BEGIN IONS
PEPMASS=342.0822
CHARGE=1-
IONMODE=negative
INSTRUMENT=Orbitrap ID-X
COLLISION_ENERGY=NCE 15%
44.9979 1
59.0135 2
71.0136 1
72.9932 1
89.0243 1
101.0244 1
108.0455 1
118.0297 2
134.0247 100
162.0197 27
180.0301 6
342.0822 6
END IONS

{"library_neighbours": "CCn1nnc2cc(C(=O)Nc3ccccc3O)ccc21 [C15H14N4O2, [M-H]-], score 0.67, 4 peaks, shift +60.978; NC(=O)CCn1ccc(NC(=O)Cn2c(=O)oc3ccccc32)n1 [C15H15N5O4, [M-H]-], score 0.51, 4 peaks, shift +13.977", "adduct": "[M-H]-", "candidate_formulas": "C19H13N5S (+0.9 ppm), C14H17NO9 (-2.5 ppm), C17H15FN3O2P (+2.6 ppm), C16H11F2N5O2 (+4.1 ppm); 40 CHNOPSFCl formulas within 5 ppm", "formula": "C14H17NO9", "fragments": "180.0301 C8H6NO4-; 162.0197 C8H4NO3-; 134.0247 C7H4NO2-", "neutral_losses": "C6H10O5 (an anhydrohexose) to 180.0301; C6H12O6 (a hexose) to 162.0197", "groups": "lactam, alcohol, glycoside, benzene ring", "name": "DIBOA beta-D-glucoside", "smiles": "O=C1C(OC2OC(CO)C(O)C(O)C2O)Oc2ccccc2N1O", "main_family": "Acanthaceae"}
